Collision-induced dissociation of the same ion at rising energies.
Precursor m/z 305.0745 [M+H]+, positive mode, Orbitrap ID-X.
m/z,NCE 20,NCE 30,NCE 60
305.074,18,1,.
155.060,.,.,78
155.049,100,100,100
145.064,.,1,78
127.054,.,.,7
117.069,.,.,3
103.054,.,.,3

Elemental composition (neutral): C18H12N2OS
Exam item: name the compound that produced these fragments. N-(1,3-benzothiazol-2-yl)naphthalene-2-carboxamide
Any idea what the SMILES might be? O=C(Nc1nc2ccccc2s1)c1ccc2ccccc2c1
